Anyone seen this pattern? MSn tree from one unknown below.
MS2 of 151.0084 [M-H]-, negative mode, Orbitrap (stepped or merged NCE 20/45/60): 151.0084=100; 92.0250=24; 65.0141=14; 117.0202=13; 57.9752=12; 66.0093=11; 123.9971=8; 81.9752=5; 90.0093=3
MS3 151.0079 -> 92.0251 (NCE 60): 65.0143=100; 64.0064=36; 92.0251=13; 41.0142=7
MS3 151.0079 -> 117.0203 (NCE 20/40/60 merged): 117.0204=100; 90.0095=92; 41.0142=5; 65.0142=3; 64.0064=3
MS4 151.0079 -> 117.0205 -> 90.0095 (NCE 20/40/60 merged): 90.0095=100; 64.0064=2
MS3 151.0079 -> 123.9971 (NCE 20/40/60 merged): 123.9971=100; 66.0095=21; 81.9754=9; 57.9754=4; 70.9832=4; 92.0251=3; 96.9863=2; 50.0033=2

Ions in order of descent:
C5H3N4S- -(CHNS)-> C4H2N3-
C5H3N4S- -(H2S)-> C5HN4- -(CHN)-> C4N3-
C5H3N4S- -(CHN)-> C4H2N3S-
1. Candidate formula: C5H4N4S
2. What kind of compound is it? Purines and purine derivatives
3. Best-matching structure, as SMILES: Sc1ncnc2nc[nH]c12
4. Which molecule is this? mercaptopurine
